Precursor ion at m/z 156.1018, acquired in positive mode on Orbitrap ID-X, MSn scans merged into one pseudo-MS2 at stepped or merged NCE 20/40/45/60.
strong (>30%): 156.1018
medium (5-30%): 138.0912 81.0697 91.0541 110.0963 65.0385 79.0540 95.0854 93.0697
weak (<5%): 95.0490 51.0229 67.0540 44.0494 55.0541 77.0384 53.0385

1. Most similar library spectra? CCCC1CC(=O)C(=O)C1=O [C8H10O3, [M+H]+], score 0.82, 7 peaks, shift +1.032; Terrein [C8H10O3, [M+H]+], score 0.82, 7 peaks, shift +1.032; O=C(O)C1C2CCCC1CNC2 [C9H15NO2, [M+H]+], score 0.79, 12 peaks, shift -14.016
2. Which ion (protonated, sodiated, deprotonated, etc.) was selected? [M+H]+
3. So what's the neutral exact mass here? 155.0946
4. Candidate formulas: C8H13NO2 (-0.7 ppm)
5. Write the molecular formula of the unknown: C8H13NO2
6. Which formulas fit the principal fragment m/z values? 138.0912 C8H12NO+, 110.0963 C7H12N+, 95.0854 C7H11+, 93.0697 C7H9+, 91.0541 C7H7+, 81.0697 C6H9+, 79.0540 C6H7+, 65.0385 C5H5+
7. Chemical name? 3-AZABICYCLO[3.2.1]OCTANE-8-CARBOXYLIC ACID
8. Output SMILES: O=C(O)C1C2CCC1CNC2
